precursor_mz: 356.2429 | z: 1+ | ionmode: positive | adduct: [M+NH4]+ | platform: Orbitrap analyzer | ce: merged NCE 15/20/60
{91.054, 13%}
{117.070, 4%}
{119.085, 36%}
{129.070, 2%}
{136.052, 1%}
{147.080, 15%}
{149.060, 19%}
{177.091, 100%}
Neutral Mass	338.2093
Fragments	177.091 C11H13O2+; 149.060 C9H9O2+; 147.080 C10H11O+; 119.085 C9H11+; 117.070 C9H9+; 91.054 C7H7+
Formula	C19H30O5
Groups	benzene ring
Name	Piperonyl butoxide
Smiles	CCCCOCCOCCOCc1cc2c(cc1CCC)OCO2
